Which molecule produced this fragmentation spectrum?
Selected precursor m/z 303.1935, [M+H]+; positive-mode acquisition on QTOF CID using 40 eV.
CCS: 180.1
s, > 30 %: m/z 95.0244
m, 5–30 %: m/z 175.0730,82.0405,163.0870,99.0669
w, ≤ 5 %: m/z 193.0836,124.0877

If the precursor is [M+H]+, then M = 303.1935 - 1.0073 = 302.1862 Da.
Got 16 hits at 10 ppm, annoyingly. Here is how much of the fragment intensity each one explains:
C12H23FN6O2 -1.4 ppm, 81%
C15H22N6O +2.4 ppm, 100%
C13H27N4O2P -3.1 ppm, 94%
C12H26N6OS -8.8 ppm, 81%
Formula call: C15H22N6O | +2.4 ppm | RDBE 8
Given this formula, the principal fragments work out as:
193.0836 C7H9N6O+, loss of C8H14
175.0730 C7H7N6+, loss of C8H16O
163.0870 C9H11N2O+, loss of C6H12N4
99.0669 C3H7N4+, loss of C12H16N2O
95.0244 C4H3N2O+, loss of C11H20N4
82.0405 C3H4N3+, loss of C12H19N3O
ID: CC(C)n1ncnc1CNC(=O)c1ccnn1C1CCCC1  FORMULA: C15H22N6O
